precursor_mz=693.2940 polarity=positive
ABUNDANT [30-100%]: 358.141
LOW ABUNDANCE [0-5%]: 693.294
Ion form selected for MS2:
[2M+Na]+
Which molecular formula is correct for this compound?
C21H21NO3
Composition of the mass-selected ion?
C42H42N2NaO6+
MS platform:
Bruker timsTOF Pro 2
Collision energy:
stepped 20/40/60 eV
CCS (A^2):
259.9
